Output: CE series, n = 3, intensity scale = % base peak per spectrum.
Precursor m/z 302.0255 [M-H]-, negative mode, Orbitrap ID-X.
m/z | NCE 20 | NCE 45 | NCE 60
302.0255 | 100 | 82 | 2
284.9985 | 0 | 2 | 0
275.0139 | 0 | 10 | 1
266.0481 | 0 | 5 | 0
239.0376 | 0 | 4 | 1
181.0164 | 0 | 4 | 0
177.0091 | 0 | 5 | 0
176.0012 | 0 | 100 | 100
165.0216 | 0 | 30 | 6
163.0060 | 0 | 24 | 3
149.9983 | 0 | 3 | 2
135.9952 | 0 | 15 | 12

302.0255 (C15H10Cl2N3-) dominates at low energy and 176.0012 (C8H3ClN3-) at high energy.
Based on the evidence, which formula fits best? C15H11Cl2N3
Any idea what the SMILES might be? Clc1ccc(CNc2ncnc3ccc(Cl)cc23)cc1
Compound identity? 6-chloro-N-(4-chlorobenzyl)quinazolin-4-amine
